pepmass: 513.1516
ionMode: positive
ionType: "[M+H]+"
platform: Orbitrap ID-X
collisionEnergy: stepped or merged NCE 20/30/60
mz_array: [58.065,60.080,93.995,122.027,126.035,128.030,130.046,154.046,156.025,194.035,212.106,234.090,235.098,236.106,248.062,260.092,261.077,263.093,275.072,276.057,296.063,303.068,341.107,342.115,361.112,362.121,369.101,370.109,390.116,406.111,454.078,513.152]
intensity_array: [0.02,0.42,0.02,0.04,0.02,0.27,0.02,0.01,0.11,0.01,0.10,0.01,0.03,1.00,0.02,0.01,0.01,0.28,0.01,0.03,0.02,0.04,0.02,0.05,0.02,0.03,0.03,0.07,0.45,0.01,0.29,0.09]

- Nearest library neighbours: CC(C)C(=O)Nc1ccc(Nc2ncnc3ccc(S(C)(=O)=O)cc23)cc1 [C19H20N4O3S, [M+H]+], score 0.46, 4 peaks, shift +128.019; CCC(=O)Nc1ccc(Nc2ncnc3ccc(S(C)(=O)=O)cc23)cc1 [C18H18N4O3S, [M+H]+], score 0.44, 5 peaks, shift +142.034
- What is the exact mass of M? 512.1442
- Which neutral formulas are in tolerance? C24H22F2N6O3S (+0.2 ppm), C17H28F4N2O9S (-1.6 ppm), C23H33Cl2F2O4P (-3.6 ppm); 252 CHNOPSFCl formulas within 5 ppm
- So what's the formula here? C24H22F2N6O3S
- Major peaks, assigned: 454.078 C21H14F2N5O3S+, 390.116 C21H14F2N5O+, 60.080 C3H10N+
- Molecule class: Organic oxygen compounds > Organooxygen compounds > Carbonyl compounds
- In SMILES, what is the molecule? CCN(C)S(=O)(=O)Nc1ccc(F)c(C(=O)c2c[nH]c3ncc(-c4cnc(C5CC5)nc4)cc23)c1F
